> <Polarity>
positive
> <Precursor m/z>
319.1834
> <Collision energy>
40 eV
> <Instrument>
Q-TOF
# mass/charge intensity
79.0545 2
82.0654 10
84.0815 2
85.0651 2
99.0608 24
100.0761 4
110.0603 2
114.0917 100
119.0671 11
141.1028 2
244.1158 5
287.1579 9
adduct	[M+H]+
formula	C15H24F2N2O3
smiles	CNC(=O)C1(COC)CCCN1C(=O)C1CCC(F)(F)CC1
